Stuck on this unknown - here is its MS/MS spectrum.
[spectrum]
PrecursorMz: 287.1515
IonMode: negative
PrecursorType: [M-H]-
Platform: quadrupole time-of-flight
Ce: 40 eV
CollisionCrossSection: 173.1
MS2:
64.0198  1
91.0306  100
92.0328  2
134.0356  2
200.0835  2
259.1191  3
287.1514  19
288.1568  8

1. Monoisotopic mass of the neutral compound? 288.1586
2. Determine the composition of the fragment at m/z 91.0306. C5H3N2-
3. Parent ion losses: C2H4 (ethylene) to 259.1191
4. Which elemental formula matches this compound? C15H20N4O2
5. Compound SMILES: N#Cc1ccc(C(=O)NC2CCCC2N2CCC(O)C2)[nH]1
